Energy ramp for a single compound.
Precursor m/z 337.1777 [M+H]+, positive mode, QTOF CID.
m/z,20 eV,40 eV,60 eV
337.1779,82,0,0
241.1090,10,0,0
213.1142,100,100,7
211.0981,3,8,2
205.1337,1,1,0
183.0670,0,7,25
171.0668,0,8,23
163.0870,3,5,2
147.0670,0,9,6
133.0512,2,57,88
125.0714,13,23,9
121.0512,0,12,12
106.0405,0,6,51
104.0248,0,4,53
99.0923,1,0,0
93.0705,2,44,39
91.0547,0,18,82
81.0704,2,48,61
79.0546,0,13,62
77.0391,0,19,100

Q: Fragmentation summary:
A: 213.1142 C12H13N4+; 183.0670 C10H7N4+; 171.0668 C9H7N4+; 133.0512 C6H5N4+; 125.0714 C6H9N2O+; 121.0512 C5H5N4+; 106.0405 C5H4N3+; 104.0248 C5H2N3+
Q: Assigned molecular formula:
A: C18H20N6O
Q: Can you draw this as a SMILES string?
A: N#Cc1cnc(N2CC3CCCC3(c3nc(CC4CC4)no3)C2)cn1
